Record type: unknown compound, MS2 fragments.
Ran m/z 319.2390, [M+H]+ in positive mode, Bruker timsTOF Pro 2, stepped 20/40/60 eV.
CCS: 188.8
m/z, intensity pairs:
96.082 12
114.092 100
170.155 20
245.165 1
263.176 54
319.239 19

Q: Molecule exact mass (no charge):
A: 318.2307
Q: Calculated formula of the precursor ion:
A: C19H31N2O2+
Q: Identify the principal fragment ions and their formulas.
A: 263.176 C15H23N2O2+; 170.155 C10H20NO+; 114.092 C6H12NO+
Q: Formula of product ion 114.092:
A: C6H12NO+
Q: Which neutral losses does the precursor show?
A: C4H8 (butene) to 263.176
Q: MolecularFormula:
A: C19H30N2O2
Q: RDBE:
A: 6
Q: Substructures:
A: amide, tertiary amine, benzene ring, pyrrolidine
Q: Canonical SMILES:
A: CCc1ccc(NC(=O)C(C)N2CCC(OC(C)(C)C)C2)cc1
Q: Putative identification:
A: 2-[(3S)-3-(tert-butoxy)pyrrolidin-1-yl]-N-(4-ethylphenyl)propanamide
